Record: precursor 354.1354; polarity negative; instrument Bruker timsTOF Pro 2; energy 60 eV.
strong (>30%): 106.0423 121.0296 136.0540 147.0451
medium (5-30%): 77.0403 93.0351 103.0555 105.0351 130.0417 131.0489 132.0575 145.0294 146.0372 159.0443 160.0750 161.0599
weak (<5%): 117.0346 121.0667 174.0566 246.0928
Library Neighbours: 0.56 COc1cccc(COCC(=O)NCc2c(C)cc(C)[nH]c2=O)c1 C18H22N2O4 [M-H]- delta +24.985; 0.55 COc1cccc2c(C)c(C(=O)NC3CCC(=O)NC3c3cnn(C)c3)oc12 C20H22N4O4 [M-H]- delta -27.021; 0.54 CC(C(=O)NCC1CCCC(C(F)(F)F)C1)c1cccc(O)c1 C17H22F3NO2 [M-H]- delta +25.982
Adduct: [M-H]-
Formula: C20H21NO5
Smiles: COc1cc(CC2CN(C(=O)c3cccc(C(=O)O)c3)C2)cc(OC)c1
